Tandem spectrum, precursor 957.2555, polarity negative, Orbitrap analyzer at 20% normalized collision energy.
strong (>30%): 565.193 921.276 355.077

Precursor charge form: [M+Cl]-. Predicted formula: C46H47ClN8O9S. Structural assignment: Cc1sc2c(c1C)C(c1ccc(Cl)cc1)=NC(CC(=O)Nc1ccc(OCCOCCOCCOCCNc3cccc4c3C(=O)N(C3CCC(=O)NC3=O)C4=O)cc1)c1nnc(C)n1-2.
